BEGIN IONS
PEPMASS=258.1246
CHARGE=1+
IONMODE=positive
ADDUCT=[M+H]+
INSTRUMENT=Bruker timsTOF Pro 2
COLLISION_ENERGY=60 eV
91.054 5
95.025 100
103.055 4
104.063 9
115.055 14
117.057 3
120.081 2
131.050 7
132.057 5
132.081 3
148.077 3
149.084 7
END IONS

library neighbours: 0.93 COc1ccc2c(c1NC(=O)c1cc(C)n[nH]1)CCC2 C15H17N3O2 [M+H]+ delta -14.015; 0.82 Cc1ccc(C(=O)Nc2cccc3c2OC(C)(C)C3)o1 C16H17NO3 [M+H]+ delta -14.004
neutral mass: 257.1164
candidate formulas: C8H21Cl2N5 (-0.3 ppm), C14H15N3O2 (+3.5 ppm), C10H21ClFNO3 (-8.1 ppm), C7H12FN9O (+9.5 ppm), C11H19N3O2S (-9.6 ppm); 17 CHNOPSFCl formulas within 10 ppm
formula: C14H15N3O2
rdbe: 9
smiles: COc1ccc2c(c1NC(=O)c1cc[nH]n1)CCC2
